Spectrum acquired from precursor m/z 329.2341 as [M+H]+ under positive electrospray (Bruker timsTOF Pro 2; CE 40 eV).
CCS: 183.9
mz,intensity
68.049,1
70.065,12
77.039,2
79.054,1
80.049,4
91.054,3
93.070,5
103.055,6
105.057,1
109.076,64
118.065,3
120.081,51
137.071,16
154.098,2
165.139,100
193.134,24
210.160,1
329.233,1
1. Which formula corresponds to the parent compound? C19H28N4O
2. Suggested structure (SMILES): C1(c2ccc[nH]2)CCCN1C(=O)Cc1c(C)nn(CC(C)C)c1C
